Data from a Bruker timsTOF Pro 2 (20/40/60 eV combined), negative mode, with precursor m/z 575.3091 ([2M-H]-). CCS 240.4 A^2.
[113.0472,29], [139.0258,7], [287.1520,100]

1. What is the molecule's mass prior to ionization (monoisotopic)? 288.1586
2. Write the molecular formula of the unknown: C15H20N4O2
3. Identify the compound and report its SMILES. CC(C)CC(C(=O)NCc1n[nH]c(=O)[nH]1)c1ccccc1
